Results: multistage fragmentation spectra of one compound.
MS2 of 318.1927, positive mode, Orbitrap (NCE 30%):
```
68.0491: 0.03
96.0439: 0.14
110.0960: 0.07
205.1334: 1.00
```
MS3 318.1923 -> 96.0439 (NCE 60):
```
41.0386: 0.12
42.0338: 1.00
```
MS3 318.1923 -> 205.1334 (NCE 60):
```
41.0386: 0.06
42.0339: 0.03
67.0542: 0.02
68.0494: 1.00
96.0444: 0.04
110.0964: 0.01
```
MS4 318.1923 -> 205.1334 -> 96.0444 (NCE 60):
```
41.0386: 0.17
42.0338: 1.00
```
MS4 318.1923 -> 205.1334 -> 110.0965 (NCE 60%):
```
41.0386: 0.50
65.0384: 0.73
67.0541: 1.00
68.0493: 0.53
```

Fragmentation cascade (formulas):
C16H24N5O2+ -(C11H18N4O)-> C5H6NO+
C16H24N5O2+ -(C4H7N3O)-> C12H17N2O+ -(C7H11N)-> C5H6NO+
C16H24N5O2+ -(C4H7N3O)-> C12H17N2O+ -(C5H5NO)-> C7H12N+
Question: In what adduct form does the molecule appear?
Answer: [M+H]+
Question: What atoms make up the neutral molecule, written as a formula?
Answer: C16H23N5O2
Question: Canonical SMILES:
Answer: C1C2CCC(CC1n1cc(COC)nn1)N2Cc1coc(C)n1
